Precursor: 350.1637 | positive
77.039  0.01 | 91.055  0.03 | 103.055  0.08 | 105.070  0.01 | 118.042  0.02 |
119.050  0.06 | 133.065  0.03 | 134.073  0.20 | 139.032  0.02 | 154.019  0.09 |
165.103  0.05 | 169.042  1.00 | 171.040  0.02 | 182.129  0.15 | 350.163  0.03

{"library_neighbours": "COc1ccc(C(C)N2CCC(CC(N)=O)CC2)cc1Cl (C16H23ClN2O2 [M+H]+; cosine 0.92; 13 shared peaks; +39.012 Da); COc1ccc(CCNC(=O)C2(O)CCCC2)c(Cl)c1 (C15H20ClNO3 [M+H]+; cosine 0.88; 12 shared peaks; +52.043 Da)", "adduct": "[M+H]+", "candidate_formulas": "C14H25FN3O4P (-0.7 ppm), C15H27NO6S (+1.5 ppm), C18H24ClN3O2 (+2.1 ppm), C11H20F5N5O2 (+7.8 ppm), C19H27NOS2 (+8.6 ppm); 54 CHNOPSFCl formulas within 10 ppm", "formula": "C18H24ClN3O2", "fragments": "182.129 C9H16N3O+; 169.042 C9H10ClO+; 165.103 C9H13N2O+; 119.050 C8H7O+; 103.055 C8H7+", "rdbe": "8", "smiles": "c1(Cl)cc(C(C)NC2CCC(Cc3nnc(C)o3)C2)ccc1OC", "instrument": "Bruker timsTOF Pro 2", "collision_energy": "stepped 20/40/60 eV", "ccs": "184.5"}
